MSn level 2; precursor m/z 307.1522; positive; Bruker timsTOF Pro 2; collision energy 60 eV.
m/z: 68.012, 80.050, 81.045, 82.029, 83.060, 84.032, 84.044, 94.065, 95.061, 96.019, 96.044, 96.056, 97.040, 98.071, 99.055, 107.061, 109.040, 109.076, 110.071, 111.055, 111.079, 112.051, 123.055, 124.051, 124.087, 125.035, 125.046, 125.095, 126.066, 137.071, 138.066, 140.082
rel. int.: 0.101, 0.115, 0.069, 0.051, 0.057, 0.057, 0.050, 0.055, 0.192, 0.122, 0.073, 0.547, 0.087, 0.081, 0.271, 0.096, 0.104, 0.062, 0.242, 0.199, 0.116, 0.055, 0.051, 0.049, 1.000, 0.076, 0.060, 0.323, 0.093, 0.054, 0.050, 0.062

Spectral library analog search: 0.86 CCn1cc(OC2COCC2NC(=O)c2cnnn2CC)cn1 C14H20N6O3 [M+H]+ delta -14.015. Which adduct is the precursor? [M+H]+. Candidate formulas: C13H18N6O3 (+2.9 ppm), C11H15FN10 (-5.2 ppm), C18H20F2O2 (+5.8 ppm), C12H22N2O7 (+7.3 ppm), C8H16F2N10O (-8.9 ppm); 30 CHNOPSFCl formulas within 10 ppm. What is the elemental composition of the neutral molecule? C13H18N6O3. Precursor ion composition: C13H19N6O3+. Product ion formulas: 124.087 C6H10N3+, 111.055 C5H7N2O+, 110.071 C5H8N3+, 109.040 C5H5N2O+, 99.055 C4H7N2O+, 96.056 C4H6N3+, 96.019 C3H2N3O+, 95.061 C5H7N2+. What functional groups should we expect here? amide, pyrazole. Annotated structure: CCn1nncc1C(=O)NC1COCC1Oc1cnn(C)c1.
